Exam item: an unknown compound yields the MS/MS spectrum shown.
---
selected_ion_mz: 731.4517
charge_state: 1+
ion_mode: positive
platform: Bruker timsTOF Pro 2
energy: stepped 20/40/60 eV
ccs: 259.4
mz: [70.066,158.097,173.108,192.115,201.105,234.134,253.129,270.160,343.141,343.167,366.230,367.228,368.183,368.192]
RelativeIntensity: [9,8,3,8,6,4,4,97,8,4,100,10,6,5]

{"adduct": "[2M+H]+", "formula": "C21H27N5O", "smiles": "Cc1n[nH]c(C)c1C1CCCN1C(=O)NCCc1c[nH]c2cccc(C)c12"}
